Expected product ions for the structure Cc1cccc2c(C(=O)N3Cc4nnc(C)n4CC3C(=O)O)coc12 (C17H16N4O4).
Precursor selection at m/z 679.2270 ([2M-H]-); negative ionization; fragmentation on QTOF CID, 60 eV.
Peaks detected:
295.1203 (12) C16H15N4O2-
200.0721 (100) C12H10NO2-
173.0608 (5) C11H9O2-
131.0503 (25) C9H7O-
CCS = 249.9
